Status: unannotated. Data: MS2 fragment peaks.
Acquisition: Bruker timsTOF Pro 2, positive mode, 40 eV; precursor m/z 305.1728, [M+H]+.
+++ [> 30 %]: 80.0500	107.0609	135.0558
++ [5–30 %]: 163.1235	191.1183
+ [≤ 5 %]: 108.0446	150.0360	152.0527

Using [M+H]+, the arithmetic 305.1728 - 1.0073 gives 304.1655 Da for M.
Accurate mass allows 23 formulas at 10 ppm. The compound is C14H20N6O2 (+2.5 ppm, 8 rings plus double bonds).
Fragment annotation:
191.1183 C11H15N2O+, loss of C3H6N4O
163.1235 C10H15N2+, loss of C4H6N4O2
135.0558 C7H7N2O+, loss of C7H14N4O
107.0609 C6H7N2+, loss of C8H14N4O2
Likely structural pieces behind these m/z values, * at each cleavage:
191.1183 *C(=O)c1cnn(C(C)CC)c1C1CC1
163.1235 *c1cnn(C(C)CC)c1C1CC1
135.0558 *C(=O)c1cnn(*)c1C1CC1
107.0609 *c1cnn(*)c1C1CC1
Hence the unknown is C1CC1c1c(C(=O)Nc2n[nH]c(OC)n2)cnn1C(C)CC, corresponding to C14H20N6O2.
